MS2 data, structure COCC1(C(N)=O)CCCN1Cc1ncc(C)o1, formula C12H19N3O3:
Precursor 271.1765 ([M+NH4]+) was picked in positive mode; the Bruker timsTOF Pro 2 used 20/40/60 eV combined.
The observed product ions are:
226.119 100 C10H16N3O3+
271.177 83
198.089 51 C8H12N3O3+
170.056 10
127.050 8 C5H7N2O2+
